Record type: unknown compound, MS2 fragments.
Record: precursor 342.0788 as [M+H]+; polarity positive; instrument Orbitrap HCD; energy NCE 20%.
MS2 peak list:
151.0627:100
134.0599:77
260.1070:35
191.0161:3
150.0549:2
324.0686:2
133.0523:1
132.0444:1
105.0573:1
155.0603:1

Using [M+H]+, the arithmetic 342.0788 - 1.0073 gives 341.0715 Da for M.
5 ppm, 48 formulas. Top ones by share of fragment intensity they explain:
C18H15NO4S -1.9 ppm, 100%
C9H17FN5O4PS -2.2 ppm, 100%
C10H17ClFN5O3S -2.8 ppm, 98%
Candidate C18H15NO4S preferred (-1.9 ppm, RDBE 12); candidates such as C9H17FN5O4PS achieve the same coverage only with more heteroatom kinds.
Fragment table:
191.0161 C10H7O2S+, loss of C8H9NO2
151.0627 C8H9NO2+, loss of C10H7O2S
134.0599 C8H8NO+, loss of C10H8O3S
Parts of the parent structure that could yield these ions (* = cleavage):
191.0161 *S(=O)(=O)c1cccc2ccccc12
151.0627 *N(C)c1ccccc1C(=O)O
134.0599 *C(=O)c1ccccc1N(*)C
Assigned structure CN(c1ccccc1C(=O)O)S(=O)(=O)c1cccc2ccccc12; molecular formula C18H15NO4S.
Other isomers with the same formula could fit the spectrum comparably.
